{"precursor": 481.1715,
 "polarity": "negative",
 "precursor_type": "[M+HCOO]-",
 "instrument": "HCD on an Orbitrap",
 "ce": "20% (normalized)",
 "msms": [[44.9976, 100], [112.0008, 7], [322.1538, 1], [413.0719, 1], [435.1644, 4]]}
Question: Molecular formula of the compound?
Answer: C21H23F3N4O3
Question: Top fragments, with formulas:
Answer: 435.1644 C21H22F3N4O3-
Question: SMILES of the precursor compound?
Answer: Cc1ccc(N2CC(C(=O)N3CCC(c4nnc(C(F)(F)F)o4)CC3)CC2=O)cc1C
